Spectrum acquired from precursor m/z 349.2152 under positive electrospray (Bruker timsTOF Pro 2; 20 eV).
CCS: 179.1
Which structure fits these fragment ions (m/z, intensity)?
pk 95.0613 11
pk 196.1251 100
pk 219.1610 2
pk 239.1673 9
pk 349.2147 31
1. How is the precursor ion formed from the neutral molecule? [M+H]+
2. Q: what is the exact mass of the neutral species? 348.2074
3. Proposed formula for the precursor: C17H26FN6O+
4. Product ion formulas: 239.1673 C12H20FN4+, 196.1251 C10H15FN3+
5. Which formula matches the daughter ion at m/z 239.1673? C12H20FN4+
6. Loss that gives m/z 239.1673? C5H6N2O
7. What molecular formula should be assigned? C17H25FN6O
8. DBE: 8
9. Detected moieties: tertiary amine; pyrrolidine; pyrazole
10. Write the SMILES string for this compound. CN(Cc1noc(C2CC2)n1)CC1CC(F)CN1Cc1ccnn1C
